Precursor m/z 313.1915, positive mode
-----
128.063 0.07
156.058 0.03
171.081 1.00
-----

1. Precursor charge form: [M+H]+
2. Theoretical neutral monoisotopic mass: 312.1838
3. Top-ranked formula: C19H24N2O2
4. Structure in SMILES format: c1(CN2CCCC(C(=O)NC)C2)ccc2cc(OC)ccc2c1
5. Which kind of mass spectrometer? Bruker timsTOF Pro 2
6. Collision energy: 40 eV
7. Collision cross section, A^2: 179.8
